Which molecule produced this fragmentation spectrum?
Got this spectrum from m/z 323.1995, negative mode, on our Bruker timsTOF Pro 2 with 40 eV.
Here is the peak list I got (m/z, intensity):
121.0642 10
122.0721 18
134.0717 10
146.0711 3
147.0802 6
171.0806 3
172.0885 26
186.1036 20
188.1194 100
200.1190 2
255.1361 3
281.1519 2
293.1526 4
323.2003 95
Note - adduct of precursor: [M-H]-
Molecular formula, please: C18H24N6
Predicted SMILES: C1CC1C1CN(c2ncc(C)c(C)n2)CC1c1nc(C2CC2)n[nH]1
So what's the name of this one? 2-[(3R,4R)-3-cyclopropyl-4-(3-cyclopropyl-1H-1,2,4-triazol-5-yl)pyrrolidin-1-yl]-4,5-dimethylpyrimidine
